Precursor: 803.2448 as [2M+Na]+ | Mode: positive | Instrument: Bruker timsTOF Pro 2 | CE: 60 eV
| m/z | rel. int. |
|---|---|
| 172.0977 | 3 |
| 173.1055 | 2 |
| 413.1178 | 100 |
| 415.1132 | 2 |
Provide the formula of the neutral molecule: C17H19FN6O2S
How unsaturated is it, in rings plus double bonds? 11
Enter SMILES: S(=O)(=O)(Nc1ncn(-c2ccc(F)cc2)n1)c1cn(CC2CC2)c(CC)n1
